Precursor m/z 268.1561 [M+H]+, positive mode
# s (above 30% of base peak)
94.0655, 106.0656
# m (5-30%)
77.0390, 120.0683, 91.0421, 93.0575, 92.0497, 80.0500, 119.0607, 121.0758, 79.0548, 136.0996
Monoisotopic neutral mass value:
267.1484
Which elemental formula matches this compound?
C15H17N5
What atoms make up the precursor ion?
C15H18N5+
Label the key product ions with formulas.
106.0656 C7H8N+, 94.0655 C6H8N+, 77.0390 C6H5+
What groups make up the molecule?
benzene ring, pyridine, imidazole
Molecule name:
N-{[6-(dimethylamino)pyridin-2-yl]methyl}-1H-1,3-benzodiazol-2-amine
SMILES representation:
CN(C)c1cccc(CNc2nc3ccccc3[nH]2)n1
Instrument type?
Bruker timsTOF Pro 2
CE:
60 eV
Collision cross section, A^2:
160.9
